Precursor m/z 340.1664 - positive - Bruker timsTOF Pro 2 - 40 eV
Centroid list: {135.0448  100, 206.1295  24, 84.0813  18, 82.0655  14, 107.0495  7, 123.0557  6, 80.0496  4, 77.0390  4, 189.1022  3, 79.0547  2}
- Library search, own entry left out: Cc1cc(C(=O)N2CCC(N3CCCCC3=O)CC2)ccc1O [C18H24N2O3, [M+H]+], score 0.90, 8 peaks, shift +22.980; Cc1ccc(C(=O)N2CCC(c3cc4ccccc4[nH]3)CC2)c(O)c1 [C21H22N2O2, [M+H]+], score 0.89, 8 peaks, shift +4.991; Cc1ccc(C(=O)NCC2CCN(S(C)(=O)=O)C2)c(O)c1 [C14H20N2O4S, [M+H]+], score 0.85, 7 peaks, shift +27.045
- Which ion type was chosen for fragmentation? [M+H]+
- Possible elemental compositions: C14H24F3N3OS (-0.3 ppm), C19H21N3O3 (+2.5 ppm), C9H22FN9O2S (-2.9 ppm), C11H25N5O5S (+4.4 ppm), C9H19F6N7 (-4.4 ppm); 44 CHNOPSFCl formulas within 10 ppm
- Elemental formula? C19H21N3O3
- Key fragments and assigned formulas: 206.1295 C11H16N3O+; 135.0448 C8H7O2+; 123.0557 C6H7N2O+; 107.0495 C7H7O+; 84.0813 C5H10N+; 82.0655 C5H8N+; 80.0496 C5H6N+; 77.0390 C6H5+
- Which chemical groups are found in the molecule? amide, phenol, benzene ring, pyridine, piperidine
- Name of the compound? N-[1-(2-hydroxy-4-methylbenzoyl)piperidin-4-yl]pyridine-4-carboxamide
- Connectivity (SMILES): c1cnccc1C(=O)NC1CCN(C(=O)c2ccc(C)cc2O)CC1
